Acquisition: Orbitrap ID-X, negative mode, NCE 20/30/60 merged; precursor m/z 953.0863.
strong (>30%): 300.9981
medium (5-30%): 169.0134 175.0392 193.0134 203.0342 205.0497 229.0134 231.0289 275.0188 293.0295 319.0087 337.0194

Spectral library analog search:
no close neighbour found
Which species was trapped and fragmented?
[M-H]-
Give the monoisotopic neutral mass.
954.0974
Top-ranked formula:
C41H30O27
Report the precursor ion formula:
C41H29O27-
Formula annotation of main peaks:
169.0134 C7H5O5-
Name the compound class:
Tannins
Predicted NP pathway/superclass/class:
Shikimates and Phenylpropanoids / Phenolic acids (C6-C1) / Gallotannins
Structure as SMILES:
O1C(=O)c2cc(O)c(O)c3c2C(C(O)C(=O)O3)C(CC(=O)O)C(=O)OC2C3COC(=O)c4cc(O)c(O)c(O)c4-c4c(cc(O)c(O)c4O)C(=O)OC2C1C(OC(=O)c1cc(O)c(O)c(O)c1)O3
Title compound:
Chebulagic acid
